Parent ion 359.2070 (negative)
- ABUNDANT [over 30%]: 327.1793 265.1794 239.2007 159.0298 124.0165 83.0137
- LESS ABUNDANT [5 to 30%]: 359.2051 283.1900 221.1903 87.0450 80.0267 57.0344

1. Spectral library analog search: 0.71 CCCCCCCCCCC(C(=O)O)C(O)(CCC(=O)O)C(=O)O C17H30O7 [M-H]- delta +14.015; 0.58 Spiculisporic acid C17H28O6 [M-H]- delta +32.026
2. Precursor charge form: [M-H]-
3. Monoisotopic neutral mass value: 360.2148
4. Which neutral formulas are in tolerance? C18H32O7 (-1.5 ppm), C19H33FO3S (+2.3 ppm), C16H32ClF3N2O (-3.5 ppm); 16 CHNOPSFCl formulas within 5 ppm
5. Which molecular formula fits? C18H32O7
6. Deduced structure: CCCCCCCCCCC(C(=O)O)C(O)(CCC(=O)OC)C(=O)O
7. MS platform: Orbitrap ID-X, MSn scans merged into one pseudo-MS2
8. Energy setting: merged NCE 20/30/40/60
